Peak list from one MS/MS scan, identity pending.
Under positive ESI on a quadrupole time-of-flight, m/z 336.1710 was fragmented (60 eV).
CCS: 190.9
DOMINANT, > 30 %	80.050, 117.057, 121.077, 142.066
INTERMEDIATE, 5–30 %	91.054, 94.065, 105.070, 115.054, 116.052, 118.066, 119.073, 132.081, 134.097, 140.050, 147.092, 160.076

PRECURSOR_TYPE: [M+H]+. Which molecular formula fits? C20H21N3O2. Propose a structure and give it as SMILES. Cc1ccc2c(c1)N(C(=O)C1CC(=O)N(C)C1c1cccnc1)CC2. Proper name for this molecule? 1-methyl-4-(6-methyl-2,3-dihydro-1H-indole-1-carbonyl)-5-(pyridin-3-yl)pyrrolidin-2-one.
